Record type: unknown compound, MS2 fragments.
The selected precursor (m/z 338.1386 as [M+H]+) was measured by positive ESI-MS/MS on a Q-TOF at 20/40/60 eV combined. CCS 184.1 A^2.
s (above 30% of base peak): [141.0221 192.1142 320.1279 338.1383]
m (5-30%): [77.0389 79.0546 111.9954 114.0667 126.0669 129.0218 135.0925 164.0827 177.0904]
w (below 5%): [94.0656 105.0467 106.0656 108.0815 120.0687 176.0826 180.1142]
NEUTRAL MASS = 337.1306
PRECURSOR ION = C15H21ClN5O2+
FORMULA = C15H20ClN5O2
SMILES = N(CC1CC(c2nn(C)c(=O)n2C)CC1O)c1ncccc1Cl
